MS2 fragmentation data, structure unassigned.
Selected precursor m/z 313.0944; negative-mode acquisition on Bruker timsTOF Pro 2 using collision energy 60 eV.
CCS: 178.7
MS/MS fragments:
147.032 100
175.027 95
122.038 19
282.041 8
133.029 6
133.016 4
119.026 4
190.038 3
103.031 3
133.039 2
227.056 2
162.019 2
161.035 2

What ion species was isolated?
[M-H]-
Anyone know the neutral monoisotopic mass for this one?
314.1015
Which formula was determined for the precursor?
C15H13N4O4-
Identify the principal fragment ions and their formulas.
282.041 C13H6N4O4-; 175.027 C7H3N4O2-; 147.032 C6H3N4O-; 133.029 C8H5O2-; 119.026 C6H3N2O-
Give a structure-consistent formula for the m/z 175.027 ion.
C7H3N4O2-
What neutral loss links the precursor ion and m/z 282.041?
C2H7
Chemical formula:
C15H14N4O4
Degree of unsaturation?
11
Contained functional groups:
amide; methoxy; benzene ring; furan
What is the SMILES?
COc1cc(OC)cc(C(=O)Nc2nnc(-c3ccoc3)[nH]2)c1
